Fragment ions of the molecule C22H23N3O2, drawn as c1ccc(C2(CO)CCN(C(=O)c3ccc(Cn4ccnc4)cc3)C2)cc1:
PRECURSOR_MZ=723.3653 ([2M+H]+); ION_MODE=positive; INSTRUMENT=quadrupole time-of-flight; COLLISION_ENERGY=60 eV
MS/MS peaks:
<mzs>362.1859 294.1500 276.1409 266.1554 264.1400 118.0425 91.0541</mzs>
<intensities>21 100 12 20 2 3 5</intensities>
<ann>"C22H24N3O2+" "C19H20NO2+" "C19H18NO+" "C18H20NO+" "C18H18NO+" "" "C7H7+"</ann>
